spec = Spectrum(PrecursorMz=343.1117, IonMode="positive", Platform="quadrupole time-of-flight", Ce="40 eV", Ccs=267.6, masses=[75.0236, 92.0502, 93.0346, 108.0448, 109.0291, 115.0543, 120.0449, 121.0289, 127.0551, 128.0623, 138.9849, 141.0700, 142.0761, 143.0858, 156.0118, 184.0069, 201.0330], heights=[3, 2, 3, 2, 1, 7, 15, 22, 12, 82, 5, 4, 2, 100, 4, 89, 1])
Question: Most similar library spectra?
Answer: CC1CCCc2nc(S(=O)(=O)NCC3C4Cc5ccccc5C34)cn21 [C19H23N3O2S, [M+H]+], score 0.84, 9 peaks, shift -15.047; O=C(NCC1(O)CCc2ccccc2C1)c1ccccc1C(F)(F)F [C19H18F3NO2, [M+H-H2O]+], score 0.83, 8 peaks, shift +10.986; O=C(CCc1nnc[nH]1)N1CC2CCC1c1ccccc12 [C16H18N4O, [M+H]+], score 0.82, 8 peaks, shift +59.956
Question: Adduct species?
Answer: [M+H]+
Question: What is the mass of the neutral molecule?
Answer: 342.1038
Question: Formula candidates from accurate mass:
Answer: C18H16ClFN4 (-1.0 ppm), C18H18N2O3S (+1.8 ppm), C16H23O4PS (-3.0 ppm), C17H23ClO3S (-3.6 ppm); 87 CHNOPSFCl formulas within 10 ppm
Question: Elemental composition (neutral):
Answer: C18H18N2O3S
Question: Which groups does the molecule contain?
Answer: amide; sulfonamide; benzene ring
Question: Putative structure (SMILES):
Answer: NS(=O)(=O)c1ccc(C(=O)NC2C3CCc4ccccc4C32)cc1
